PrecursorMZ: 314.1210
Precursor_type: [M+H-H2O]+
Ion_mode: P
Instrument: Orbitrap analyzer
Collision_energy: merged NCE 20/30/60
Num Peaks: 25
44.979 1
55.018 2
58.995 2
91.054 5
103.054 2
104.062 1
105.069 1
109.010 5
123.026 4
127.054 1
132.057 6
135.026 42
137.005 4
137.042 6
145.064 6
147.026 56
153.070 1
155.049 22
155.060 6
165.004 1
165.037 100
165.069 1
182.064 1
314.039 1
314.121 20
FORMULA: C18H21NO3S
SMILES: O=C(NCC1(O)CCCc2occc21)c1ccccc1SCC
